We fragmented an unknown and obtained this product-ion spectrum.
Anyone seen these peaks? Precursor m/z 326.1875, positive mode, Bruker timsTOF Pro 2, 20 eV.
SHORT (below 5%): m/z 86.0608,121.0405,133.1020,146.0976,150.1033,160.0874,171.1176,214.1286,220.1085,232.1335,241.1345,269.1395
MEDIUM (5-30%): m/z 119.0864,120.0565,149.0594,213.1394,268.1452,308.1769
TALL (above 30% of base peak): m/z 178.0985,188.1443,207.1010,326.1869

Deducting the [M+H]+ adduct from the precursor gives 326.1875 - 1.0073 = 325.1802 Da.
Neutral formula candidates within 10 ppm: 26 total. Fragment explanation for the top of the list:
C16H24FN3O3 +0.2 ppm, 87%
C19H23N3O2 +3.7 ppm, 97%
C14H24ClN7 +6.3 ppm, 89%
C16H27N3O2S -6.7 ppm, 84%
C12H20FN9O +8.4 ppm, 79%
m/z 308.1769 is explained by C19H23N3O2 as C19H22N3O+; no subformula of C14H24ClN7 matches it.
Fragment-based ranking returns C19H23N3O2; error = +3.7 ppm, RDBE = 10.
Main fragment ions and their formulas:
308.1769 C19H22N3O+, loss of water (H2O)
268.1452 C16H18N3O+, loss of C3H6O
207.1010 C10H13N3O2+, loss of C9H11
188.1443 C13H18N+, loss of C6H6N2O2
178.0985 C9H12N3O+, loss of C10H12O
120.0565 C6H6N3+, loss of C13H18O2
119.0864 C9H11+, loss of C10H13N3O2
For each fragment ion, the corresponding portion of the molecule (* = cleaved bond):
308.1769 *CC(C)N(CC(*)c1cc(C)ccc1C)C(=O)c1ccc(C)nn1
268.1452 *C(CN(*)C(=O)c1ccc(C)nn1)c1cc(C)ccc1C
207.1010 *CN(C(=O)c1ccc(C)nn1)C(C)CO*
119.0864 *C(*)c1cc(C)ccc1C
The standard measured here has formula C19H23N3O2 and structure Cc1ccc(C)c(C2CN(C(=O)c3ccc(C)nn3)C(C)CO2)c1.
